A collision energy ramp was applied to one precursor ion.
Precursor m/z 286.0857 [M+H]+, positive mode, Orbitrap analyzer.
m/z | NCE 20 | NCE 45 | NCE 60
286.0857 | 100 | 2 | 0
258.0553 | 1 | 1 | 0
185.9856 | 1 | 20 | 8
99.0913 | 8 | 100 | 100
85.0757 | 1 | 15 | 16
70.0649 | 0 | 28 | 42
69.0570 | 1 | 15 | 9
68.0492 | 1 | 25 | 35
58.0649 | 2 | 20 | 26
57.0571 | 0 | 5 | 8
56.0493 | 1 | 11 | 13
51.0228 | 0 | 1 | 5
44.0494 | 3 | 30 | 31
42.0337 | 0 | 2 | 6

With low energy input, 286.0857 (C11H16N3O4S+) is the prominent product ion; with high energy input, 99.0913 (C5H11N2+) is.
Fragments	185.9856 C6H4NO4S+, 99.0913 C5H11N2+, 85.0757 C4H9N2+, 70.0649 C4H8N+, 69.0570 C4H7N+, 68.0492 C4H6N+, 58.0649 C3H8N+, 56.0493 C3H6N+
Formula	C11H15N3O4S
Smiles	O=[N+]([O-])c1ccccc1S(=O)(=O)N1CCCNCC1
